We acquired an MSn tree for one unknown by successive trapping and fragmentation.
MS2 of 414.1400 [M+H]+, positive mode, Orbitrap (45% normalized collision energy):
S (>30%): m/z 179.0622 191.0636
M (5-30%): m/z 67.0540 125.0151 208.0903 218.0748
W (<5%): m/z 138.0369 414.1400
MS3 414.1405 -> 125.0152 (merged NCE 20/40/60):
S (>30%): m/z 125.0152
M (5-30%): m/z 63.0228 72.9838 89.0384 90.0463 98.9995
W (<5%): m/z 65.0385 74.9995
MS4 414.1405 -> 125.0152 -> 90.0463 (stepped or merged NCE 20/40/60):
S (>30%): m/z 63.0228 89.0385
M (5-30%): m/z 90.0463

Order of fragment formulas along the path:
C22H25ClN3OS+ -(C15H19N3OS)-> C7H6Cl+ -(Cl)-> C7H6+
Proposed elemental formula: C22H24ClN3OS. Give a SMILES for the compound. Cn1cc(-c2cccs2)nc1CCNC(=O)C1(c2ccc(Cl)cc2)CCCC1.
